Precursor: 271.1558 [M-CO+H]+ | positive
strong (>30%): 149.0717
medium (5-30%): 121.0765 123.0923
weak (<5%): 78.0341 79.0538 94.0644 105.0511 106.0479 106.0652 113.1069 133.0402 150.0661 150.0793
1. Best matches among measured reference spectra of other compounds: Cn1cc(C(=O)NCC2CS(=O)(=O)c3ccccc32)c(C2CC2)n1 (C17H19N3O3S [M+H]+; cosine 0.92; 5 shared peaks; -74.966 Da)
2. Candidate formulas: C8H20ClFN8O (+0.6 ppm), C16H18N4O2 (+1.6 ppm), C10H24Cl2N6 (-1.7 ppm), C9H23FN6S2 (+8.3 ppm), C14H17F3N4 (+9.8 ppm); 28 CHNOPSFCl formulas within 10 ppm
3. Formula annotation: C16H18N4O2
4. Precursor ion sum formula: C15H19N4O+
5. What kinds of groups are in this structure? lactam; secondary amine; pyridine
6. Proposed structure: O=C1CC(NCc2ccon2)C(c2cccnc2)N1C1CC1
7. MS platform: Bruker timsTOF Pro 2
8. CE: 40 eV
9. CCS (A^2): 167.4
